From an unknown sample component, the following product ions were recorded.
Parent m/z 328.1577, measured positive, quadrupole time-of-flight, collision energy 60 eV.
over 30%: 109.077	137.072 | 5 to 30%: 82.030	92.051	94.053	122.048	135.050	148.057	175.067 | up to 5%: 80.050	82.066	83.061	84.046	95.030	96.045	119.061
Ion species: [M+H]+. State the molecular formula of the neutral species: C17H18FN5O. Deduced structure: c1cc(-n2ccc(CNC(=O)c3cn(C)nc3CC)n2)ccc1F. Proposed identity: 3-ethyl-N-{[1-(4-fluorophenyl)-1H-pyrazol-3-yl]methyl}-1-methyl-1H-pyrazole-4-carboxamide.
